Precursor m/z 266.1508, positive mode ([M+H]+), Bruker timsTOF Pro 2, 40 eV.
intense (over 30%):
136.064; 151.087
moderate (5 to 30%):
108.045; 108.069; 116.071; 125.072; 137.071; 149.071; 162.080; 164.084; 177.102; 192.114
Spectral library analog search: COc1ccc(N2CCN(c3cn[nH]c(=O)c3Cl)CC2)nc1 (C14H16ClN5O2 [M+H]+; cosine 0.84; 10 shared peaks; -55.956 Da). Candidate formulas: C10H20FN3O4 (-1.0 ppm), C13H19N3O3 (+3.3 ppm), C13H19F4N (-6.9 ppm); 11 CHNOPSFCl formulas within 10 ppm. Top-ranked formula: C13H19N3O3. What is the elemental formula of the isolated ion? C13H20N3O3+. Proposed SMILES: C(OC)C(=O)N1CCN(c2ccc(OC)cn2)CC1.
